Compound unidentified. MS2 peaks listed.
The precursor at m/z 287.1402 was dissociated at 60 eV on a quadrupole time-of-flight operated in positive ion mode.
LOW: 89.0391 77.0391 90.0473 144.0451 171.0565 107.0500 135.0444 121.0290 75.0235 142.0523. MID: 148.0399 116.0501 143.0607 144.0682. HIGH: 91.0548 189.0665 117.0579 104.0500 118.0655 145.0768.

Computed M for [M+H]+: 287.1402 - 1.0073 = 286.1329
We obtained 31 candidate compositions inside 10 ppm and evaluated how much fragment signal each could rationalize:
C16H18N2O3 +4.1 ppm, 97%
C14H15FN6 -4.5 ppm, 74%
C10H19N6O2P +7.7 ppm, 75%
C9H15FN8O2 +9.5 ppm, 94%
Fragment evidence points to C16H18N2O3; deviation +4.1 ppm, 9 rings plus double bonds.
Fragment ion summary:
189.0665 C10H9N2O2+, loss of C6H10O
171.0565 C10H7N2O+, loss of C6H12O2
145.0768 C9H9N2+, loss of C7H10O3
144.0682 C9H8N2+, loss of C7H11O3
143.0607 C9H7N2+, loss of C7H12O3
91.0548 C7H7+, loss of C9H12N2O3
90.0473 C7H6+, loss of C9H13N2O3
89.0391 C7H5+, loss of C9H14N2O3
77.0391 C6H5+, loss of C10H14N2O3; phenyl
Likely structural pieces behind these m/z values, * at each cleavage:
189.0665 *OC(=O)c1ccc(-n2ccnc2)cc1
171.0565 *C(=O)c1ccc(-n2ccnc2)cc1
145.0768 *c1ccc(-n2ccnc2)cc1
144.0682 *c1ccc(-n2ccnc2)cc1
It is (oxan-4-yl)methyl 4-(1H-imidazol-1-yl)benzoate, C16H18N2O3; SMILES string O=C(OCC1CCOCC1)c1ccc(-n2ccnc2)cc1.
